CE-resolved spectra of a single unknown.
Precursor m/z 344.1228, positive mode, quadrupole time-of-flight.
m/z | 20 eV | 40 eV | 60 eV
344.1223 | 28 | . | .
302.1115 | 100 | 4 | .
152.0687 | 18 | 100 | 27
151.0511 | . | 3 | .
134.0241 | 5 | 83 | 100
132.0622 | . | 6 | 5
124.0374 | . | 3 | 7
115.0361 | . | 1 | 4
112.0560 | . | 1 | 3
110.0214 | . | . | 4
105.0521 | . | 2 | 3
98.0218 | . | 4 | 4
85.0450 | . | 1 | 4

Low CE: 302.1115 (C13H15F3N3O2+) most intense. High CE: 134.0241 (C7H4NO2+) most intense.
adduct: [M+H]+
fragments: 302.1115 C13H15F3N3O2+; 152.0687 C6H9F3N+; 134.0241 C7H4NO2+
formula: C15H16F3N3O3
smiles: CC(=O)N1CC(NC(=O)c2cc(C#N)oc2C)CCC1C(F)(F)F
